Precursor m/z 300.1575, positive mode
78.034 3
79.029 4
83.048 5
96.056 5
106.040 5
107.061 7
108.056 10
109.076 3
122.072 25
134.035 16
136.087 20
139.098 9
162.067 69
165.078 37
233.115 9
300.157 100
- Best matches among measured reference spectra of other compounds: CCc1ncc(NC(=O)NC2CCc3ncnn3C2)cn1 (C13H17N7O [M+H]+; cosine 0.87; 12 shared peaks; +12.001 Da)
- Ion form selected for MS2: [M+H]+
- Which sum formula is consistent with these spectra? C14H17N7O
- Precursor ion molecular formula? C14H18N7O+
- Predicted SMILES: O=C(Nc1cnc(C2CC2)nc1)NC1CCc2ncnn2C1
- Instrument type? Bruker timsTOF Pro 2
- Collision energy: stepped 20/40/60 eV
- Collision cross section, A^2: 178.9
